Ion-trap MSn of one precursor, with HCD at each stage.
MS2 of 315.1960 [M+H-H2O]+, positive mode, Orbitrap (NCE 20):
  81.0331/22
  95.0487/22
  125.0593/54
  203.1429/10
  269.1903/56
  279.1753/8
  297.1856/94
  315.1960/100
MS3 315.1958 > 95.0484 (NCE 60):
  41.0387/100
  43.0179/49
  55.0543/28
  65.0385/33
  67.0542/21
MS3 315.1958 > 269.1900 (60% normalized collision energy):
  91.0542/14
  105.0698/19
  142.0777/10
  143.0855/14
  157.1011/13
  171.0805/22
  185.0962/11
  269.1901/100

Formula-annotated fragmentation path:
C20H27O3+ -(C14H20O2)-> C6H7O+
C20H27O3+ -(CH2O2)-> C19H25O+
Formula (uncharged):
C20H28O4
Annotation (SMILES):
CC1CC(O)C2(C)C(C(=O)O)=CCCC2C1(C)CCc1ccoc1
Name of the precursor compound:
5-[2-(FURAN-3-YL)ETHYL]-8-HYDROXY-5,6,8A-TRIMETHYL-3,4,4A,6,7,8-HEXAHYDRONAPHTHALENE-1-CARBOXYLIC ACID
